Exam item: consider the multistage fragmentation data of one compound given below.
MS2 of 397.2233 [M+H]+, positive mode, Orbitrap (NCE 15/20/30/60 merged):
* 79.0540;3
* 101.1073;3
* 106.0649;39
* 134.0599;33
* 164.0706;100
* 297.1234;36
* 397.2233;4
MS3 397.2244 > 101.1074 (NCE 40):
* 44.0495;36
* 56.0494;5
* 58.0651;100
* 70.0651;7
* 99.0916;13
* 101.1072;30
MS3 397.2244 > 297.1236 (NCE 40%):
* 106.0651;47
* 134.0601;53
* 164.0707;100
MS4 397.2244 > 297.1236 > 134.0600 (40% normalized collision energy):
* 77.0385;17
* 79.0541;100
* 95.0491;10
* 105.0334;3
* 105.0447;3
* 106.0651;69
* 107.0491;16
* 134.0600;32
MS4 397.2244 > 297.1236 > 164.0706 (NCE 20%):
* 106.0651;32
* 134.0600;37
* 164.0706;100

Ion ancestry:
C22H29N4O3+ -(C17H16N2O3)-> C5H13N2+
C22H29N4O3+ -(C5H12N2)-> C17H17N2O3+ -(C9H9NO2)-> C8H8NO+
C22H29N4O3+ -(C5H12N2)-> C17H17N2O3+ -(C8H7NO)-> C9H10NO2+
Formula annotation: C22H28N4O3. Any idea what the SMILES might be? Cc1ccc(NC(=O)NCC(c2ccc3c(c2)OCO3)N2CCN(C)CC2)cc1.
